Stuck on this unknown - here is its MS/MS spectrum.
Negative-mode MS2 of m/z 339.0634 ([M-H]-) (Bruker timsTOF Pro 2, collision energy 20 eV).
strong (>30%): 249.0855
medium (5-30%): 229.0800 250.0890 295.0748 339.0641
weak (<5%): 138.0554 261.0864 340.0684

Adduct [M-H]- -> M = 339.0634 + 1.0073 = 340.0707 Da
Considering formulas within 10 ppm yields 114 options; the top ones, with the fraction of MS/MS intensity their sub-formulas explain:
C12H15F3N2O4S +0.6 ppm, 99%
C11H13F4N4O2P -1.6 ppm, 99%
C15H17FN2O2S2 -2.6 ppm, 99%
The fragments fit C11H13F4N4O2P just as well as C12H15F3N2O4S, but the true formula is C12H15F3N2O4S (+0.6 ppm, RDBE 5).
The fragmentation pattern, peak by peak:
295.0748 C11H14F3N2O2S-, loss of carbon dioxide (CO2)
249.0855 C10H12F3N2O2-, loss of C2H2O2S
Cleavage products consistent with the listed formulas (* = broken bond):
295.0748 *C1(NC(=O)C2CC(=O)N(CC(F)(F)F)C2)CCSC1
Compound: O=C(NC1(C(=O)O)CCSC1)C1CC(=O)N(CC(F)(F)F)C1; Formula: C12H15F3N2O4S
Similar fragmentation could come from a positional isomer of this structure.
